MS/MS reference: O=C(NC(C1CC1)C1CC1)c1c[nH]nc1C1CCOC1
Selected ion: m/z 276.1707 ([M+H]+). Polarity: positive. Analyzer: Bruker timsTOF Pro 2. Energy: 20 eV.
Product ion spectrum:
    67.056 / 3.5
    93.071 / 4.7
    95.087 / 100.0
    112.113 / 9.4
    119.061 / 17.1
    147.057 / 5.7
    165.067 / 46.9
    276.171 / 24.3
